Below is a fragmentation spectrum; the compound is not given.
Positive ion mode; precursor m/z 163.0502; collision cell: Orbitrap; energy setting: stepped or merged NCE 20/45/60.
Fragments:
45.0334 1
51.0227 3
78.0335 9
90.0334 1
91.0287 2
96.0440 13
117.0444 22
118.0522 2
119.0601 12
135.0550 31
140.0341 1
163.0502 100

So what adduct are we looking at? [M+H]+. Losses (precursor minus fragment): CO (carbon monoxide) to 135.0550; CO2 (carbon dioxide) to 119.0601; CH2O2 (formic acid (or H2O + CO)) to 117.0444. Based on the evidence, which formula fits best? C8H6N2O2. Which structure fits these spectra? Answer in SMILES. O=C(O)c1ccc2nccn2c1. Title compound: Imidazo[1,2-a]pyridine-6-carboxylic acid.
